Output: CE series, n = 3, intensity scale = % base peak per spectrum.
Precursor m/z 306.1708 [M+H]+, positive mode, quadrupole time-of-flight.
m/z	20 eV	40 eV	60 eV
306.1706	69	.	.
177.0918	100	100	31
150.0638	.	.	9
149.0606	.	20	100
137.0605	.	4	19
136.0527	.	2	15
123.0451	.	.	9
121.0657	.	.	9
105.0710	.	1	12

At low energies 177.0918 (C11H13O2+) dominates the spectrum; 149.0606 (C9H9O2+) does so at high energies.
Formula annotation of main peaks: 177.0918 C11H13O2+, 149.0606 C9H9O2+, 137.0605 C8H9O2+, 136.0527 C8H8O2+, 105.0710 C8H9+. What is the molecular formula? C17H23NO4. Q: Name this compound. 2-(2,3-dihydro-1,4-benzodioxin-6-yl)-2-methyl-N-(oxan-3-yl)propanamide. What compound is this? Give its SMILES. CC(C)(C(=O)NC1CCCOC1)c1ccc2c(c1)OCCO2.
